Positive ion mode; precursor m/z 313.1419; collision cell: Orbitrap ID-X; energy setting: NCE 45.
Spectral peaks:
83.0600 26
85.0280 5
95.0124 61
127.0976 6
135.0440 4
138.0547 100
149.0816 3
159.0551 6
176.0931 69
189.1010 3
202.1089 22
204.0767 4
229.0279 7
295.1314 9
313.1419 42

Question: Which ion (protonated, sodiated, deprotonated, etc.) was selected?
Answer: [M+H]+
Question: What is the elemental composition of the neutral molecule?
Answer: C15H16N6O2
Question: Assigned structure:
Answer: Cc1nccn1-c1cc(NCCNC(=O)c2ccco2)ncn1
